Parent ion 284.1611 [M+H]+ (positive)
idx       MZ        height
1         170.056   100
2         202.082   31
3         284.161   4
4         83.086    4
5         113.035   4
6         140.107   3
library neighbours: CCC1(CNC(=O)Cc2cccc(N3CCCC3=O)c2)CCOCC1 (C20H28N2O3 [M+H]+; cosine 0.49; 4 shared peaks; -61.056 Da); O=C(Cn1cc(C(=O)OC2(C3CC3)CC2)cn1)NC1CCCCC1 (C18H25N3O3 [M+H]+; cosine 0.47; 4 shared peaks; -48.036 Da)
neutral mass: 283.1532
candidate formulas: C13H21N3O4 (+2.2 ppm), C11H23F2N3OS (+2.9 ppm), C8H22ClN7O2 (+5.2 ppm), C13H22ClN5 (-9.0 ppm); 17 CHNOPSFCl formulas within 10 ppm
formula: C13H21N3O4
smiles: COCc1nn(CC(=O)N(C)C2CCCCC2)c(=O)o1
instrument: Bruker timsTOF Pro 2
collision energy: 20 eV
ccs: 168.7
